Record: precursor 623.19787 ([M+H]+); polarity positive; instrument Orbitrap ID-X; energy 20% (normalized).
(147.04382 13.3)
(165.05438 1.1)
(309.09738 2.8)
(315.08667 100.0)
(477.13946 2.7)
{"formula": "C29H34O15", "class": "Flavonoids / Flavonoid glycosides", "smiles": "c1(OC)c(OC2OC(CO)C(O)C(O)C2OC2OC(C)C(O)C(O)C2O)cc2oc(-c3ccc(OC)cc3)cc(=O)c2c1O"}
